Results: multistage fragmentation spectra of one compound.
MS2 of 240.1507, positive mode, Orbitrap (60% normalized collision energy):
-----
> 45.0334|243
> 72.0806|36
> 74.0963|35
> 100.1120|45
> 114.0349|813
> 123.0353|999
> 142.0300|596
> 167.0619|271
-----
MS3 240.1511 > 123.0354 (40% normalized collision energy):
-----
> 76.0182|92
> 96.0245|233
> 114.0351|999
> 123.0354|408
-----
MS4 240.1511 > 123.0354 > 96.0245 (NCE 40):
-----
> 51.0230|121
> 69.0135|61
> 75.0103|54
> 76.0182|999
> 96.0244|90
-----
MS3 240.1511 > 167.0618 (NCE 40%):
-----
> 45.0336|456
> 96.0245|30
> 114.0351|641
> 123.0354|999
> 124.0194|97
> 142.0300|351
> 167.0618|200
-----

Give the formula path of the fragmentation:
C12H19FN3O+ -(C6H15NO)-> C6H4FN2+ -(CHN)-> C5H3FN+
C12H19FN3O+ -(C4H11N)-> C8H8FN2O+
Which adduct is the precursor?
[M+H]+
Which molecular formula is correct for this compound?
C12H18FN3O
Elucidated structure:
CCN(CC)CCNC(=O)c1ccc(F)cn1
Annotated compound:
Melanin probe-1
